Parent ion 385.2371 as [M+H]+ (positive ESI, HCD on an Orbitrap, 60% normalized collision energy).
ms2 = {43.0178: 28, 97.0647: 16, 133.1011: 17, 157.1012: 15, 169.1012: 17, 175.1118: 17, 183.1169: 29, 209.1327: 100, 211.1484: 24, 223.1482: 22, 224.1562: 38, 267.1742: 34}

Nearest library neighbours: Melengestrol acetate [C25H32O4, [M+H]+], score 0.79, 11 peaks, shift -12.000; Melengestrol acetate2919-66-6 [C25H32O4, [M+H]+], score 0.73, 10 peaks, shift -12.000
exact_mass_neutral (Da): 384.2301
Identify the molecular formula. C24H32O4
Determine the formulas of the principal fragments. 267.1742 C19H23O+; 224.1562 C17H20+; 223.1482 C17H19+; 211.1484 C16H19+; 209.1327 C16H17+; 183.1169 C14H15+; 169.1012 C13H13+; 43.0178 C2H3O+
Compute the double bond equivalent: 9
Any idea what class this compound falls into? Pregnane steroids
Structure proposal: CC(=O)OC1(C(C)=O)CCC2C3C=C(C)C4=CC(=O)CCC4(C)C3CCC21C
Assigned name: Megestrol acetate
